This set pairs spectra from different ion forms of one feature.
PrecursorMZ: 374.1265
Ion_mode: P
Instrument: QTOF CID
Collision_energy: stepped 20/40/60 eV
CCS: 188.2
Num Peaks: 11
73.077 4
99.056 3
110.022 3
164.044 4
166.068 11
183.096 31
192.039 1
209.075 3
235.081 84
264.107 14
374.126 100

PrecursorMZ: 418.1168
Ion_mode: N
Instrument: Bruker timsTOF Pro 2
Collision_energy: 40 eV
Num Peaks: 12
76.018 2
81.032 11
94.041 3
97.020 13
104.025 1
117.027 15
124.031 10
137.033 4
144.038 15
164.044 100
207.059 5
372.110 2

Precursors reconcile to 373.1192 from 374.1265 as [M+H]+, 373.1186 from 418.1168 as [M+HCOO]-.
What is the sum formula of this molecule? C15H18F3N5OS. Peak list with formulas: from the [M+H]+ precursor, 264.107 C9H13F3N5O+, 235.081 C8H10F3N4O+, 166.068 C9H12NS+, 164.044 C5H5F3N3+, 73.077 C3H9N2+. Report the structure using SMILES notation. O=C(NCCN1CCc2sccc2C1)Nc1cnn(CC(F)(F)F)c1.
